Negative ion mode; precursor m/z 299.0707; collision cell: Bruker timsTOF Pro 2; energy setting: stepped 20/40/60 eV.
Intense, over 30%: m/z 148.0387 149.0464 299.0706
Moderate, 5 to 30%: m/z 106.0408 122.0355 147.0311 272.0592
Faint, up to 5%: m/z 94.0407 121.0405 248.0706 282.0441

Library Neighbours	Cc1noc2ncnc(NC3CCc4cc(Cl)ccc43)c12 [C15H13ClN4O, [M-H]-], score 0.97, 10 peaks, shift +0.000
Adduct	[M-H]-
Formula	C15H13ClN4O
Neutral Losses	CHN (hydrogen cyanide) to 272.0592
Smiles	Cc1noc2ncnc(NC3CCc4c(Cl)cccc43)c12
Name	N-(4-chloro-2,3-dihydro-1H-inden-1-yl)-3-methyl-[1,2]oxazolo[5,4-d]pyrimidin-4-amine
